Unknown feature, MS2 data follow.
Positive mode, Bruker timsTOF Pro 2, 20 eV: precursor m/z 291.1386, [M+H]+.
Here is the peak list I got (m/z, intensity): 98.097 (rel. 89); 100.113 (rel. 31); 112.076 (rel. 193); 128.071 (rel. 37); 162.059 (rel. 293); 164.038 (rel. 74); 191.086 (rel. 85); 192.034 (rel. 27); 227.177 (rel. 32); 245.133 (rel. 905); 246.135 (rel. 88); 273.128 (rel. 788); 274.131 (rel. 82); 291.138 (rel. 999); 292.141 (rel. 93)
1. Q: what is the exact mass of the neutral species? 290.1300
2. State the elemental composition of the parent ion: C12H23N2O4S+
3. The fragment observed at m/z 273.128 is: C12H21N2O3S+
4. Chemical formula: C12H22N2O4S
5. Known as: 1-(azepane-1-sulfonyl)piperidine-4-carboxylic acid
6. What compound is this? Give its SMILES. O=C(O)C1CCN(S(=O)(=O)N2CCCCCC2)CC1
